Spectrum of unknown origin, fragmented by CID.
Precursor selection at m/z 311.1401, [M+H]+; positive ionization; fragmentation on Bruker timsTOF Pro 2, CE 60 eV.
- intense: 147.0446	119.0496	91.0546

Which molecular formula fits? C18H18N2O3. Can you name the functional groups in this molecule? amide, benzene ring. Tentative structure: NC(=O)CCN(C(=O)c1ccc2c(c1)CCO2)c1ccccc1. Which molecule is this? 3-[1-(2,3-dihydro-1-benzofuran-5-yl)-N-phenylformamido]propanamide.
